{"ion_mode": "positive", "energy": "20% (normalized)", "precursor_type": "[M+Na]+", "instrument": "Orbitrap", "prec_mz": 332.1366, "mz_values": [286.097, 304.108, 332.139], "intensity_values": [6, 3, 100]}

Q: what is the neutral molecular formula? C18H19N3O2
Precursor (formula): C18H19N3NaO2+
